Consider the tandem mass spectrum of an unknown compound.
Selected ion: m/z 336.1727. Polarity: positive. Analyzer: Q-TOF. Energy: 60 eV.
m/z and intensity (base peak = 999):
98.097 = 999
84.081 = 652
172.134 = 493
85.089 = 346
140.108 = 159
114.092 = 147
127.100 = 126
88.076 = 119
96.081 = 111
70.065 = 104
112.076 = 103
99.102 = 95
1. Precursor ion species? [M+H]+
2. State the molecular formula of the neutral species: C17H22FN3O3
3. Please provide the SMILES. COCC1CN(Cc2nc(-c3ccccc3F)no2)CC(C)(C)O1
4. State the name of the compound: 4-{[3-(2-fluorophenyl)-1,2,4-oxadiazol-5-yl]methyl}-6-(methoxymethyl)-2,2-dimethylmorpholine
